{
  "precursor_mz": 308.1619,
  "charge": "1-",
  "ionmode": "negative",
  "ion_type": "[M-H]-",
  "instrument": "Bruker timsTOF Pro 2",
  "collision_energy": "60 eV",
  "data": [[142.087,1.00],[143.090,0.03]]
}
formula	C15H23N3O4
smiles	CC1CC(C(=O)O)CN(C(=O)NC2CC(=O)N(C3CC3)C2)C1
